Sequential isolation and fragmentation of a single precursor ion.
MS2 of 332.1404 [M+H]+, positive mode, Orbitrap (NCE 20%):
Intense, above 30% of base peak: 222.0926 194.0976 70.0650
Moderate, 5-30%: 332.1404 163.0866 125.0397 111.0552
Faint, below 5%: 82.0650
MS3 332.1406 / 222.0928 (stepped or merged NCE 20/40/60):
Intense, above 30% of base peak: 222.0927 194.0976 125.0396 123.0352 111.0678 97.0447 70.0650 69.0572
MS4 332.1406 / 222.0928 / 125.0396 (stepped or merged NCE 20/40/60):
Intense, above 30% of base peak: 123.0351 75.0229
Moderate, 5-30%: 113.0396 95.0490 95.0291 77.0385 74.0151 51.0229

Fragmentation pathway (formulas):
C17H19FN3O3+, minus C5H6N2O gives C12H13FNO2+, minus C5H7NO gives C7H6FO+
{"formula": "C17H18FN3O3", "smiles": "Cc1ccc(OC2CCN(C(=O)COc3ccccc3F)C2)nn1"}
